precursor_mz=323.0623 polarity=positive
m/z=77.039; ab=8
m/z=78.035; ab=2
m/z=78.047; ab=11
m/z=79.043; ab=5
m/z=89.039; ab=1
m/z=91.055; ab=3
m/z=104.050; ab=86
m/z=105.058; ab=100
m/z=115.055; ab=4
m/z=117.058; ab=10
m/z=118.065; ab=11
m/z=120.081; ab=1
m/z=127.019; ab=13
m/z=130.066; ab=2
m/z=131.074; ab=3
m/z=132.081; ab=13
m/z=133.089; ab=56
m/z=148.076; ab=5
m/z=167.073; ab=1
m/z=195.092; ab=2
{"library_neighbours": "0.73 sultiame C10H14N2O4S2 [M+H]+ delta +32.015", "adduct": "[M+H]+", "formula": "C15H15ClN2O2S", "fragments": "133.089 C9H11N+, 132.081 C9H10N+, 118.065 C8H8N+, 117.058 C8H7N+, 105.058 C7H7N+, 104.050 C7H6N+, 78.047 C6H6+, 77.039 C6H5+", "smiles": "O=S(=O)(Nc1cccc(Cl)c1)c1ccc2c(c1)CCCN2", "name": "N-(3-chlorophenyl)-1,2,3,4-tetrahydroquinoline-6-sulfonamide", "instrument": "Bruker timsTOF Pro 2", "collision_energy": "60 eV", "ccs": "178.7"}
